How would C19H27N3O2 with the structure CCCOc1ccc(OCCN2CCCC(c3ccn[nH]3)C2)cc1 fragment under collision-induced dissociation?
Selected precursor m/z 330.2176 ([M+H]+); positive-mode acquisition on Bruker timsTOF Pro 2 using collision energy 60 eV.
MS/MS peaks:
**> 30 %** 81.0452 [C4H5N2+], 119.0614 [C7H7N2+], 120.0683 [C7H8N2+]
**5–30 %** 80.0499 [C5H6N+], 95.0611 [C5H7N2+], 96.0814 [C6H10N+], 107.0610 [C6H7N2+], 108.0689 [C6H8N2+], 121.0762 [C7H9N2+], 133.0767 [C8H9N2+], 135.0925 [C8H11N2+], 150.1037 [C8H12N3+]
CCS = 189.1
